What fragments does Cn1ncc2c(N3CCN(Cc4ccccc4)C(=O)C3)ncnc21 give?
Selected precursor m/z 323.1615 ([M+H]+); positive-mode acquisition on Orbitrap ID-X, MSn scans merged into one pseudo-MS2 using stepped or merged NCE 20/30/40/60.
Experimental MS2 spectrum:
mz,intensity,formula
65.038,44,
91.054,100,C7H7+
133.051,27,C6H5N4+
162.077,34,C7H8N5+
176.093,13,C8H10N5+
190.072,11,C8H8N5O+
190.109,17,C9H12N5+
323.162,11,C17H19N6O+
